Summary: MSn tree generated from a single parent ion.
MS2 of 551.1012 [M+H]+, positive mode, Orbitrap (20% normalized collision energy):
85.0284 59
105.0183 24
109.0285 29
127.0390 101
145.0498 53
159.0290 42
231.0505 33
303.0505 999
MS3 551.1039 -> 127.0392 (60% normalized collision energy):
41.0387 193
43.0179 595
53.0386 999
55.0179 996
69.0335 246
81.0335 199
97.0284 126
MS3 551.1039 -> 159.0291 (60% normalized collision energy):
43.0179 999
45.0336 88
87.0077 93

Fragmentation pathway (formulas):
C24H23O15+ -(C18H16O12)-> C6H7O3+
C24H23O15+ -(C18H16O10)-> C6H7O5+
Composition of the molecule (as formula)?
C24H22O15
Class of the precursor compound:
Phenylpropanoids and polyketides > Flavonoids > Flavonoid glycosides
Proposed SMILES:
c1(-c2ccc(O)c(O)c2)oc2cc(O)cc(O)c2c(=O)c1OC1OC(COC(=O)CC(=O)O)C(O)C(O)C1O
Assigned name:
Quercetin 3-O-malonylglucoside
Reported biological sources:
Morus alba
